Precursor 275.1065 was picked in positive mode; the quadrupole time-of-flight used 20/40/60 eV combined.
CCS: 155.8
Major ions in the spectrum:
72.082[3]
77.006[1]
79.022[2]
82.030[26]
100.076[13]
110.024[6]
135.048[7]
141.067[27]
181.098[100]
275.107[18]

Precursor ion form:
[M+H]+
Suggest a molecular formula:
C11H18N2O4S
Elucidated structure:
C(=O)(c1cc(C)no1)N(C)C(C)CS(=O)(=O)CC
